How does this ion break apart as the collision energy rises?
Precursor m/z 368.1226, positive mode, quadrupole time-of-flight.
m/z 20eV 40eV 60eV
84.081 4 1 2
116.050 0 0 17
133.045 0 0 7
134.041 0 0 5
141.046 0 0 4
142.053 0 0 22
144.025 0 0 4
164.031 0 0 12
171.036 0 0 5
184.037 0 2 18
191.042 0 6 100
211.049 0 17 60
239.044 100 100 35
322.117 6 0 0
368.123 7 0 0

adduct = [M+H]+
formula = C17H16F3N3O3
smiles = O=C(O)C1CCCCN1C(=O)c1ccc(-n2ccc(C(F)(F)F)n2)cc1
